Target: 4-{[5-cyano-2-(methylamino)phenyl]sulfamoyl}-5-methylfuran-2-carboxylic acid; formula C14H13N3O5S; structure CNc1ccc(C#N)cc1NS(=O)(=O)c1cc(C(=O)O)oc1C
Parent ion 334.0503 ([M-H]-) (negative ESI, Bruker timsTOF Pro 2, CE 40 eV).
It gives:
Intense: 81.036,125.025,131.049,144.997,146.073,154.054,155.062,197.072. Moderate: 97.030,127.030,142.041,145.065,156.057,169.064,182.048,208.018,211.074. Faint: 144.059,168.057,196.050.
